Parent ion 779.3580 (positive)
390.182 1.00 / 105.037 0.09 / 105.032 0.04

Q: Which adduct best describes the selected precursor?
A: [2M+H]+
Q: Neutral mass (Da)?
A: 389.1739
Q: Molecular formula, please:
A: C23H23N3O3
Q: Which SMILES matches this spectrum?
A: O=C(Cn1ccc(=O)c2ccccc21)N1CCCN(C(=O)c2ccccc2)CC1
Q: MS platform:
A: Bruker timsTOF Pro 2
Q: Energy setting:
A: 60 eV
Q: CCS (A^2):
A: 283.6
